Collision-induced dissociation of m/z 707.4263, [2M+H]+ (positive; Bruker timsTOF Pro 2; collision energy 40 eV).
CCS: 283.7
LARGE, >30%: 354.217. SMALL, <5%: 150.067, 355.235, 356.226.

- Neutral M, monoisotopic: 353.2103
- Formula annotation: C21H27N3O2
- Which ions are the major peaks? 354.217 C21H28N3O2+
- Identify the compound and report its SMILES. CC(C)Cn1ncc(NC(=O)c2cccc(C3CCOC3)c2)c1C1CC1
